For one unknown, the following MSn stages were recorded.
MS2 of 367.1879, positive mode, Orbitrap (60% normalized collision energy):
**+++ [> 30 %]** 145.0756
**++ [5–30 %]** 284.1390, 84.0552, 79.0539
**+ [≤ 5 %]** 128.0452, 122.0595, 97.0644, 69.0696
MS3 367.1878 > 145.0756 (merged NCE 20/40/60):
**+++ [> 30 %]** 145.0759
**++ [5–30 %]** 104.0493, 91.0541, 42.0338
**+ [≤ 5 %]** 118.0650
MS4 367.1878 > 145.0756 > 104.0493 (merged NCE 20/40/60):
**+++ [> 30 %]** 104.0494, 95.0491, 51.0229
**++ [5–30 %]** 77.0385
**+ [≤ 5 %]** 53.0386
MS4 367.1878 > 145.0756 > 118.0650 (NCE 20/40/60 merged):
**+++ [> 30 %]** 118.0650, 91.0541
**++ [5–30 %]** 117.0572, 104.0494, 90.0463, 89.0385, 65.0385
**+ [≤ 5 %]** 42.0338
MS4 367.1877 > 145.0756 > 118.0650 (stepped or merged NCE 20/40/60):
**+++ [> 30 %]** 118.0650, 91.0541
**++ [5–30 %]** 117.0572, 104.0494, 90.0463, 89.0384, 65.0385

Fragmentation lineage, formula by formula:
C19H23N6O2+ -(C10H14N4O2)-> C9H9N2+ -(C2H3N)-> C7H6N+
C19H23N6O2+ -(C10H14N4O2)-> C9H9N2+ -(CHN)-> C8H8N+
C19H23N6O2+ -(C10H14N4O2)-> C9H9N2+ -(CHN)-> C8H8N+
Adduct	[M+H]+
Formula	C19H22N6O2
Smiles	Cn1ncnc1C(=O)NC1CC(Cn2ccnc2-c2ccccc2)CC1O
